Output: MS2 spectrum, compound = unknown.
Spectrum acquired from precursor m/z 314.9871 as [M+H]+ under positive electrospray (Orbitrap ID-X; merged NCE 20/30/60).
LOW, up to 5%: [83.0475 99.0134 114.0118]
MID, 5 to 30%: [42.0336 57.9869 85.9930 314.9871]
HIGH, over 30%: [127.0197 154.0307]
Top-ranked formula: C11H8Cl2N4OS
Compound: 2,4-dichlorophenyl (3-methyl[1,2,4]triazolo[3,4-b][1,3,4]thiadiazol-6-yl)methyl ether
What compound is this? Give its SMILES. Cc1nnc2sc(COc3ccc(Cl)cc3Cl)nn12
